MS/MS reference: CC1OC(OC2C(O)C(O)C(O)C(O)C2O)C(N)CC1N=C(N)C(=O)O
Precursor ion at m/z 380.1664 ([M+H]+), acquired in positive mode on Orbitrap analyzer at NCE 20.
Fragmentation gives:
30-100%: 112.076 [C6H10NO+],200.103 [C8H14N3O3+] | 5-30%: 70.065 [C4H8N+],156.113 [C7H14N3O+] | 0-5%: 45.045 [CH5N2+],59.060 [C2H7N2+]
